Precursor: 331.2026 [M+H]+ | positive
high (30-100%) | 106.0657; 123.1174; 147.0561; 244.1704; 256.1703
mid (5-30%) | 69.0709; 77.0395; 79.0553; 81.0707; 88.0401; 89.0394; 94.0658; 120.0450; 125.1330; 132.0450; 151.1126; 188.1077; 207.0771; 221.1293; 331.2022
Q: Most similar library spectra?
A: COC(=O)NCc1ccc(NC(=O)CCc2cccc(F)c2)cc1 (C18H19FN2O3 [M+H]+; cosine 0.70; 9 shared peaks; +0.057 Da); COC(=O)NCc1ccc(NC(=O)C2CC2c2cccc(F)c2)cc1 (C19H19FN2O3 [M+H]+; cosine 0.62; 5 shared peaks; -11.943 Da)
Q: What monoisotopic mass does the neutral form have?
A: 330.1943
Q: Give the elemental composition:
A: C19H26N2O3
Q: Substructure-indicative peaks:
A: 77.0395 = phenyl; 69.0709 = prenyl cation
Q: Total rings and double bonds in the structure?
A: 8
Q: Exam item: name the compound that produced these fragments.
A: methyl N-({4-[2,2-dimethyl-3-(2-methylprop-1-en-1-yl)cyclopropaneamido]phenyl}methyl)carbamate
Q: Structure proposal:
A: COC(=O)NCc1ccc(NC(=O)C2C(C=C(C)C)C2(C)C)cc1
Q: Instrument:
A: Bruker timsTOF Pro 2
Q: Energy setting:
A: 20/40/60 eV combined
Q: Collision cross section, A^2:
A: 191.0
